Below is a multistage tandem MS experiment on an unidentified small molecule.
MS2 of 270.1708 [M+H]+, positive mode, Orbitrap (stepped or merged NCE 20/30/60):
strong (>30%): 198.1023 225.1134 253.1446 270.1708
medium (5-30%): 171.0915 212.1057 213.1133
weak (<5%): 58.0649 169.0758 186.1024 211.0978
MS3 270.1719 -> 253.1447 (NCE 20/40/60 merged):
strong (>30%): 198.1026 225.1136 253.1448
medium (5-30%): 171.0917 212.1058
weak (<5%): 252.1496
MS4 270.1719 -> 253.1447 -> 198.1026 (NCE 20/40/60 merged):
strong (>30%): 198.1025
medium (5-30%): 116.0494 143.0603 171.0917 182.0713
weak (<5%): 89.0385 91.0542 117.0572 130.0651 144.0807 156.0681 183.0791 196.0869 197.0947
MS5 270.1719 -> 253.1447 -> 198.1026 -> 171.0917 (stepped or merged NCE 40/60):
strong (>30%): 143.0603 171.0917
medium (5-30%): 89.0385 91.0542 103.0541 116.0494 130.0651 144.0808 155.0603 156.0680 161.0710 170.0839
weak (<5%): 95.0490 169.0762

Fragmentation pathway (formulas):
C15H20N5+ -(H3N)-> C15H17N4+ -(C3H5N)-> C12H12N3+ -(CHN)-> C11H11N2+
Formula: C15H19N5
Smiles: Cc1ccc2nc(NCCCN)c3ncc(C)n3c2c1
